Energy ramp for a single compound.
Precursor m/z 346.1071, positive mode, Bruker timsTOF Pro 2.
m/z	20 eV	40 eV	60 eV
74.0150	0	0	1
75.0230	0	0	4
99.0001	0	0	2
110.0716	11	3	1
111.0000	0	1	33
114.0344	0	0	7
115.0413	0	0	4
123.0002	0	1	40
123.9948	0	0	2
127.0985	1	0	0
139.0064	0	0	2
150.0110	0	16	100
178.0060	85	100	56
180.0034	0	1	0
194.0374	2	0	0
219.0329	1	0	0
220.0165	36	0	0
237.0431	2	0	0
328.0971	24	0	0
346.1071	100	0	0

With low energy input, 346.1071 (C16H17ClN5O2+) is the prominent product ion; with high energy input, 150.0110 (C8H5ClN+) is.
adduct	[M+H]+
fragments	328.0971 C16H15ClN5O+, 220.0165 C11H7ClNO2+, 178.0060 C9H5ClNO+, 150.0110 C8H5ClN+, 111.0000 C6H4Cl+, 110.0716 C5H8N3+
formula	C16H16ClN5O2
smiles	c1(C)onc(-c2ccccc2Cl)c1C(=O)NCc1n[nH]c(CC)n1
